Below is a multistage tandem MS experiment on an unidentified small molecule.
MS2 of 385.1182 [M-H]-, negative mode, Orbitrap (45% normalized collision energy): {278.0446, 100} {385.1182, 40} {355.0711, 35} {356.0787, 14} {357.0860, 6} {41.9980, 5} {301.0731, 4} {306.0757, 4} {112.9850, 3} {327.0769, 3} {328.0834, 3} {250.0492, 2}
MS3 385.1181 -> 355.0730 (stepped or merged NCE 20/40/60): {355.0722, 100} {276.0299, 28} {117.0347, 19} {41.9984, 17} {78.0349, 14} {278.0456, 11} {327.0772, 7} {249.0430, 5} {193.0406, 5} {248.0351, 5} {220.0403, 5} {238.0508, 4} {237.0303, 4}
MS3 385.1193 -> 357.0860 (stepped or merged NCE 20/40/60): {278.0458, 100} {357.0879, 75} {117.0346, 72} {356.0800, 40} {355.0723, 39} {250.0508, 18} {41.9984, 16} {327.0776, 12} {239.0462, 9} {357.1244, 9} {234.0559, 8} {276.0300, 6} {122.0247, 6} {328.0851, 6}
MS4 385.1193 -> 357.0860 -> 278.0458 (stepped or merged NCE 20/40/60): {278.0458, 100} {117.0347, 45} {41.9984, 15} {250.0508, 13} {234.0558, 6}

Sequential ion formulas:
C23H17N2O4- -(C2H6)-> C21H11N2O4-
C23H17N2O4- -(C2H4)-> C21H13N2O4- -(C5H5N)-> C16H8NO4-
1. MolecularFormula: C23H18N2O4
2. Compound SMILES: CCOc1ccccc1-c1cc(=O)c2ccc(NC(=O)c3ccncc3)cc2o1
